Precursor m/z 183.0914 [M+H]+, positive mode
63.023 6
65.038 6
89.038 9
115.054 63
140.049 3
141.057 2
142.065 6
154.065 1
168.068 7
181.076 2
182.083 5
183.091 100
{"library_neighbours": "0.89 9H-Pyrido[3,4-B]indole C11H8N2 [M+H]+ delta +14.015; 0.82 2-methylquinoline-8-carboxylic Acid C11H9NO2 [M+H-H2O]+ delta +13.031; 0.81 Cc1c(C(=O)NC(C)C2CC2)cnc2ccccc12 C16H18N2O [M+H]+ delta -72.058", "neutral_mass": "182.0844", "formula": "C12H10N2", "fragments": "182.083 C12H10N2+; 168.068 C11H8N2+", "class": "Alkaloids and derivatives > Harmala alkaloids", "np_class": "Alkaloids > Tryptophan alkaloids", "groups": "benzene ring, pyridine, indole", "name": "Harman", "smiles": "c1cccc2c1[nH]c1c(C)nccc12", "reported_from": "Passiflora incarnata, Tribulus terrestris, Passiflora edulis, Polygala tenuifolia and others", "instrument": "Orbitrap ID-X, MSn scans merged into one pseudo-MS2", "collision_energy": "NCE 20/40/60/75 merged"}
